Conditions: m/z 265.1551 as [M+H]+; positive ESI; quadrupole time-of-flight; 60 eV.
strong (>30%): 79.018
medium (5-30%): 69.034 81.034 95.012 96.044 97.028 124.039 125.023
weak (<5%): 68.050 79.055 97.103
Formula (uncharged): C14H20N2O3. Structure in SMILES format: N(Cc1ccc(C(N)=O)o1)C(=O)C1CCCCCC1.
